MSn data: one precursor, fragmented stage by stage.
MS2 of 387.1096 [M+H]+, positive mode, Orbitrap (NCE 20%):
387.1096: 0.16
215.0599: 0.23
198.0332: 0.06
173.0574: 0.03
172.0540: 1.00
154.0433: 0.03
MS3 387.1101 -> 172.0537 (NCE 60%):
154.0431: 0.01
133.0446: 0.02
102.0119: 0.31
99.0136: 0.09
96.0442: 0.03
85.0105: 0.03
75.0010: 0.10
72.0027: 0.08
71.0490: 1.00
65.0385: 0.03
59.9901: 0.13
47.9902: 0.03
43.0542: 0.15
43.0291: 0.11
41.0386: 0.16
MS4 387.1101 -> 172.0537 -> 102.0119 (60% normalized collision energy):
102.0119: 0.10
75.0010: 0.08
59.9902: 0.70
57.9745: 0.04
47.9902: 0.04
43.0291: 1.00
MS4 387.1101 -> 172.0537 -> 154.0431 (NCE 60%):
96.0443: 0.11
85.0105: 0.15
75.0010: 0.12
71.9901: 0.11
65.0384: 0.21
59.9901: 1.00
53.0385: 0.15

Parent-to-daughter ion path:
C16H18F3N4O2S+ -(C10H8F3NO)-> C6H10N3OS+ -(C4H6O)-> C2H4N3S+
C16H18F3N4O2S+ -(C10H8F3NO)-> C6H10N3OS+ -(H2O)-> C6H8N3S+
formula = C16H17F3N4O2S
smiles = CC(NC(=O)Nc1nnc(C2CCCO2)s1)c1cccc(C(F)(F)F)c1
